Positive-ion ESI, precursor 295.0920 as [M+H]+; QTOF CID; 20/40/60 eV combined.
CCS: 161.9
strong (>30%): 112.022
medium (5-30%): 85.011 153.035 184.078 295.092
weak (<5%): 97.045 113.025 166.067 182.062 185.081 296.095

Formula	C14H15FN2O2S
Smiles	Cc1ncsc1CN(C)Cc1ccc(F)cc1C(=O)O
